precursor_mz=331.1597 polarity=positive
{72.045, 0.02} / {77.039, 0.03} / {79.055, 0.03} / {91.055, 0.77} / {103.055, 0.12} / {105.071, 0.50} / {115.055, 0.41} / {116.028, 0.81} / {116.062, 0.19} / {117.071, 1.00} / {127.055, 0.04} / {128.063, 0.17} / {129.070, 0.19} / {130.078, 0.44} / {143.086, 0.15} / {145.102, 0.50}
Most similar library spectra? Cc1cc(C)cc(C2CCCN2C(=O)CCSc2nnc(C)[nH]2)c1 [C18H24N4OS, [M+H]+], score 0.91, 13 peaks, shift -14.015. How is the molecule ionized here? [M+H]+. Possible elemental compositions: C17H22N4OS (+3.0 ppm), C19H20F2N2O (-5.9 ppm), C12H22F4N4S (+6.9 ppm), C10H23FN4O7 (-8.0 ppm); 45 CHNOPSFCl formulas within 10 ppm. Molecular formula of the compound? C17H22N4OS. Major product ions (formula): 145.102 C11H13+, 117.071 C9H9+, 116.028 C3H6N3S+, 105.071 C8H9+, 91.055 C7H7+. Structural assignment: Cc1nnc(SCCC(=O)NC2CCCCc3ccccc32)[nH]1. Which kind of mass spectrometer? Bruker timsTOF Pro 2. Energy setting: 60 eV. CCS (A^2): 177.1.
